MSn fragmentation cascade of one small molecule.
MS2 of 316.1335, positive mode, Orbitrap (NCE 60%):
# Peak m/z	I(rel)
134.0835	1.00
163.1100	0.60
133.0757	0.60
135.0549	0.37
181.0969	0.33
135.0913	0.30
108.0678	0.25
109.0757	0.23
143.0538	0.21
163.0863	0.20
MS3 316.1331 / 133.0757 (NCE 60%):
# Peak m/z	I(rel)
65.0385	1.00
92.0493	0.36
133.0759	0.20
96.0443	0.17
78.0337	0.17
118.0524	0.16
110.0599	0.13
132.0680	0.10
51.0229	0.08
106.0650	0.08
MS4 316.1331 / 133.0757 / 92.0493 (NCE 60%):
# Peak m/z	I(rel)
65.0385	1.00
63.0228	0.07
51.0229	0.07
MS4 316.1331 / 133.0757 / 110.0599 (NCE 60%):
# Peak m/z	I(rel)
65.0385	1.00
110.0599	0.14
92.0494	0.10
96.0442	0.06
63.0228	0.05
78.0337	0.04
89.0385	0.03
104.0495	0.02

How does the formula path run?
C13H22N3O4S+, minus C5H13NO4S gives C8H9N2+, minus C2H3N gives C6H6N+
What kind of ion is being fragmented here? [M+H]+
Formula: C13H21N3O4S
Best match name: 4-methyl-2-[1-(propane-1-sulfonyl)piperidin-3-yl]-1H-imidazole-5-carboxylic acid
Propose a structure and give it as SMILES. CCCS(=O)(=O)N1CCCC(c2nc(C(=O)O)c(C)[nH]2)C1
